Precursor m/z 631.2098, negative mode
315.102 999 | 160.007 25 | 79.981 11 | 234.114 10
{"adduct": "[2M-H]-", "formula": "C13H20N2O5S", "precursor_ion": "C26H39N4O10S2-", "smiles": "CCC1(NC(=O)c2cc(S(N)(=O)=O)c(C)o2)CCOCC1", "instrument": "Bruker timsTOF Pro 2", "collision_energy": "40 eV", "ccs": "240.1"}
